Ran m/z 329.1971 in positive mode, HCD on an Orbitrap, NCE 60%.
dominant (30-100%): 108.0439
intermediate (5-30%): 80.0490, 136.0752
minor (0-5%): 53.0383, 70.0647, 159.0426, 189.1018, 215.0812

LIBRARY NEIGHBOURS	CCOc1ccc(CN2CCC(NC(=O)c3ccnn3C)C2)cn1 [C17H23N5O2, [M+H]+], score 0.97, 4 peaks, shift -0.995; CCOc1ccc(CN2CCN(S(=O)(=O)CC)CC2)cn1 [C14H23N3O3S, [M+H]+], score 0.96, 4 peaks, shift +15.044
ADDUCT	[M+H]+
FORMULA	C18H24N4O2
FRAGMENTS	136.0752 C8H10NO+; 108.0439 C6H6NO+; 80.0490 C5H6N+; 53.0383 C4H5+
SMILES	n1(C)cccc1C(=O)N1CCN(Cc2ccc(OCC)nc2)CC1
NAME	1-[(6-ETHOXYPYRIDIN-3-YL)METHYL]-4-(1-METHYL-1H-PYRROLE-2-CARBONYL)PIPERAZINE
